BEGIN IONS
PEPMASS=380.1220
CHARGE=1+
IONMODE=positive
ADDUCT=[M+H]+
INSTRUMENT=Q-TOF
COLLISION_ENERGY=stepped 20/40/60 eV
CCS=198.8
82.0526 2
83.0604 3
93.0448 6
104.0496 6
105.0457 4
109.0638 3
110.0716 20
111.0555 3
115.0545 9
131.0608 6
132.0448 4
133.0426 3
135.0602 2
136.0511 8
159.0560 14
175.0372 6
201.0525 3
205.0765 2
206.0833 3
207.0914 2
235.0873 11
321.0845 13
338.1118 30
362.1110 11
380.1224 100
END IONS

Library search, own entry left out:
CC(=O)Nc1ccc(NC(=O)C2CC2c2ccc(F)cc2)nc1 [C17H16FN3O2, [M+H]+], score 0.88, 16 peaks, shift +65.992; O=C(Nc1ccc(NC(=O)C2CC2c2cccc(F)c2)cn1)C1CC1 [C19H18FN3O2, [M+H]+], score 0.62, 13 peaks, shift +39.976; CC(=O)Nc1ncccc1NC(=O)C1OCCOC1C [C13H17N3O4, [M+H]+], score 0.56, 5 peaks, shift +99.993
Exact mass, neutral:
379.1144
Molecular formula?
C18H16F3N3O3
Best-matching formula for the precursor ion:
C18H17F3N3O3+
Annotation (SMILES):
CC(=O)Nc1ccc(NC(=O)C2CC2c2ccc(OC(F)(F)F)cc2)nc1
